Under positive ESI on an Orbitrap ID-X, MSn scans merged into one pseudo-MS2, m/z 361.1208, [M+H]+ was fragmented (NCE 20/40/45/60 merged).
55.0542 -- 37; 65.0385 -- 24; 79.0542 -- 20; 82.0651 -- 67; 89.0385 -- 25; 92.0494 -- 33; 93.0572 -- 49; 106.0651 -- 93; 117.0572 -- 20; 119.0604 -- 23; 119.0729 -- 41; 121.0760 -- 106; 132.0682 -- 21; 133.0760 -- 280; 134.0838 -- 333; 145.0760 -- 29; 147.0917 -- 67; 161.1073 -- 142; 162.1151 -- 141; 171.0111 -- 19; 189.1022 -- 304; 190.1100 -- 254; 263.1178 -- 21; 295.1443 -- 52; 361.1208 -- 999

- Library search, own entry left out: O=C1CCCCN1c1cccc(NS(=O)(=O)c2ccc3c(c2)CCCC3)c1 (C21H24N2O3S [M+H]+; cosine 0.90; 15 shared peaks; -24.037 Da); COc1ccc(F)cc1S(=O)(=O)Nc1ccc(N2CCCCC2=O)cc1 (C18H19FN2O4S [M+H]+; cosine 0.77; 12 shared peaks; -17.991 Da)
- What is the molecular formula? C18H20N2O4S
- For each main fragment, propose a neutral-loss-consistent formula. 189.1022 C11H13N2O+; 134.0838 C8H10N2+; 133.0760 C8H9N2+
- Which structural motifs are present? lactam, methoxy, aniline nitrogen, sulfonamide, benzene ring
- Structure, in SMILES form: COc1ccc(S(=O)(=O)Nc2cccc(N3CCCCC3=O)c2)cc1
